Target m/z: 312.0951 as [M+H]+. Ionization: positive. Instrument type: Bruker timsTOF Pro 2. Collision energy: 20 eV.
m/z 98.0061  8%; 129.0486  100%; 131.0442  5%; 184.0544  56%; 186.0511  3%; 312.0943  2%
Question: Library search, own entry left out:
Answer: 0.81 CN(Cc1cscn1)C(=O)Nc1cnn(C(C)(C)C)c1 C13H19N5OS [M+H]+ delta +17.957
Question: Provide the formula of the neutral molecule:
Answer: C12H17N5OS2
Question: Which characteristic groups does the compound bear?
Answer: urea, thiazole
Question: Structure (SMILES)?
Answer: N(C(=O)N(C)Cc1cscn1)c1nnc(C(C)(C)C)s1
